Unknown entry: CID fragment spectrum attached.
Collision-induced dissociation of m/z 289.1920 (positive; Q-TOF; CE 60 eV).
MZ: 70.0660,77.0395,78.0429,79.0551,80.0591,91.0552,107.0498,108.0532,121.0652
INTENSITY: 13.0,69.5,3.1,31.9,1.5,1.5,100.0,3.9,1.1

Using [M+H]+, the arithmetic 289.1920 - 1.0073 gives 288.1847 Da for M.
Accurate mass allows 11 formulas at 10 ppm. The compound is C17H24N2O2 (+3.3 ppm, 7 rings plus double bonds).
Explained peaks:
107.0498 C7H7O+, loss of C10H18N2O
79.0551 C6H7+, loss of C11H18N2O2
77.0395 C6H5+, loss of C11H20N2O2; phenyl
70.0660 C4H8N+, loss of C13H17NO2; pyrrolinium (proline/pyrrolidine immonium)
These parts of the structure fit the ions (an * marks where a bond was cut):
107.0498 *Cc1ccccc1O*
79.0551 *c1ccccc1*
77.0395 *c1ccccc1*
70.0660 *C1CCCN1
Identified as O=C(NCc1ccccc1OC1CCCC1)C1CCCN1 (molecular formula C17H24N2O2).
